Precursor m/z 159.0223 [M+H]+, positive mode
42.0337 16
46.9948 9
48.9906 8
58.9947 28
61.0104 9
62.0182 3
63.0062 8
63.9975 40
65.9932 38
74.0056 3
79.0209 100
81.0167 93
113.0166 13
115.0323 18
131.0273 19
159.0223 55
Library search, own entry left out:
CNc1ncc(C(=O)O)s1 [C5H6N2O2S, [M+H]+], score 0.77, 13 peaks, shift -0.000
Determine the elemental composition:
C5H6N2O2S
Which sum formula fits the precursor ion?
C5H7N2O2S+
Inferred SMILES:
Cc1nnc(CC(=O)O)s1
Instrument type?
Orbitrap ID-X
Energy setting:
stepped or merged NCE 20/30/60
